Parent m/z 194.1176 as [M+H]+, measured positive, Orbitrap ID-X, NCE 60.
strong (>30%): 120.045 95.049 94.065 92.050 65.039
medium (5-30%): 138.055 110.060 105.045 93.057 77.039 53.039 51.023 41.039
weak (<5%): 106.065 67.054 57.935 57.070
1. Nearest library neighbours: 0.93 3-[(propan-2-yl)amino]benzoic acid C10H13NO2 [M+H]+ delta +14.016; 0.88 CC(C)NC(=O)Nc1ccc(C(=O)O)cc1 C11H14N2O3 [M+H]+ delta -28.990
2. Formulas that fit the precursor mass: C11H15NO2 (+0.2 ppm), C6H16ClN5 (+4.7 ppm)
3. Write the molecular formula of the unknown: C11H15NO2
4. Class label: Benzene and substituted derivatives / Benzoic acids and derivatives
5. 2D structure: CCCCOC(=O)c1ccc(N)cc1
6. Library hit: Butyl 4-aminobenzoate
